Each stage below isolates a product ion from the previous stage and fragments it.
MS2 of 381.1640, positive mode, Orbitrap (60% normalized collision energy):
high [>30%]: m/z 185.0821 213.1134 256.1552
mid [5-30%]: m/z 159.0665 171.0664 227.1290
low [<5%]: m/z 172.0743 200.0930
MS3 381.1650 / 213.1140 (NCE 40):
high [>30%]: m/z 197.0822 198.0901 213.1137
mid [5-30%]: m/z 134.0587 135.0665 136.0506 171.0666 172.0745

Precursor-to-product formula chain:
C17H20F3N6O+, minus C5H7F3N2O gives C12H13N4+
1. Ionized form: [M+H]+
2. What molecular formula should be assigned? C17H19F3N6O
3. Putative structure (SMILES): CCC1CN(C(=O)NCC(F)(F)F)CC1c1cnc2cnc3[nH]ccc3n12
4. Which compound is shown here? Upadacitinib
